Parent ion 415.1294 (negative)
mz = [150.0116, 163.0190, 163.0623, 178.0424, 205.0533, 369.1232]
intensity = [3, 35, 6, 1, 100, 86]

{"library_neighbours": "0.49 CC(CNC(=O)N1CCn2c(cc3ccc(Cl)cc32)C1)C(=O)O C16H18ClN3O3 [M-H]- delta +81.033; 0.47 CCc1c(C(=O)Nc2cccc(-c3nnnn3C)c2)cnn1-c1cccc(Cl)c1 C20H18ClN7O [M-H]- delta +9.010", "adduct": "[M+HCOO]-", "candidate_formulas": "C18H19ClN6O (+0.8 ppm), C15H19F5N2O3 (-1.0 ppm), C21H23O4P (-5.9 ppm), C11H23F4N2O5P (+8.4 ppm), C14H14F4N8 (+9.3 ppm); 110 CHNOPSFCl formulas within 10 ppm", "formula": "C18H19ClN6O", "precursor_ion": "C19H20ClN6O3-", "fragments": "369.1232 C18H18ClN6O-, 205.0533 C11H10ClN2-, 163.0623 C7H7N4O-", "neutral_losses": "CH2O2 (formic acid from the adduct) to 369.1232", "smiles": "C=CCn1cc(CNC(=O)N2CCn3c(cc4c(Cl)cccc43)C2)nn1", "instrument": "Bruker timsTOF Pro 2", "collision_energy": "20/40/60 eV combined", "ccs": "200.9"}
